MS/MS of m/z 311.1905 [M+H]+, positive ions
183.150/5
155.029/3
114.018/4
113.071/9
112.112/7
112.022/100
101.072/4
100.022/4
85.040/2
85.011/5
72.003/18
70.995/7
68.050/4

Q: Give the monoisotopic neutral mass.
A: 310.1827
Q: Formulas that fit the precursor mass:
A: C15H26N4OS (+1.6 ppm), C10H21F3N8 (-2.9 ppm), C12H24F2N4O3 (+5.1 ppm), C16H27N2O2P (+7.1 ppm); 19 CHNOPSFCl formulas within 10 ppm
Q: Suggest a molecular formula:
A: C15H26N4OS
Q: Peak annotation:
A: 183.150 C10H19N2O+, 113.071 C5H9N2O+, 112.112 C7H14N+, 112.022 C5H6NS+, 101.072 C4H9N2O+
Q: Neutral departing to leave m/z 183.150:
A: C5H8N2S
Q: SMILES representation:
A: Cc1csc(CNC(=O)NCCCN2CCCCC2C)n1
Q: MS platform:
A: Bruker timsTOF Pro 2
Q: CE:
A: 60 eV
Q: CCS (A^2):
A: 172.6
